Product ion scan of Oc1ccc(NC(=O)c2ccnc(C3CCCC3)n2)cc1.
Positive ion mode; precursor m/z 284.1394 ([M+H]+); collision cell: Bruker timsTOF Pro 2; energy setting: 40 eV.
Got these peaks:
{"data": {"70.029": 13,"79.029": [14, "C4H3N2+"],"96.081": 17,"107.061": [13, "C6H7N2+"],"109.053": [21, "C6H7NO+"],"119.061": [56, "C7H7N2+"],"120.045": [8, "C7H6NO+"],"132.068": [8, "C8H8N2+"],"133.077": [11, "C8H9N2+"],"134.061": 13,"144.045": [12, "C9H6NO+"],"147.092": [58, "C9H11N2+"],"148.100": [100, "C9H12N2+"],"161.071": [48, "C9H9N2O+"],"165.103": 40,"172.040": 29,"189.066": 33,"256.145": [50, "C15H18N3O+"],"284.140": [37, "C16H18N3O2+"]}}
CCS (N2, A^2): 176.3
